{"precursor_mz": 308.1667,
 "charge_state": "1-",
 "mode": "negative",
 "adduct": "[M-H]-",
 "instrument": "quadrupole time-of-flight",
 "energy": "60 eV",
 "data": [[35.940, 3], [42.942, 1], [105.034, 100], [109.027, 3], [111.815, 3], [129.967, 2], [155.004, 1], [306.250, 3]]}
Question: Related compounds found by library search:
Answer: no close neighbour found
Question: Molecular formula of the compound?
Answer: C17H24FNO3
Question: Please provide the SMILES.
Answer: O=C(NC(CCO)C1CCCCC1)c1ccc(CO)c(F)c1
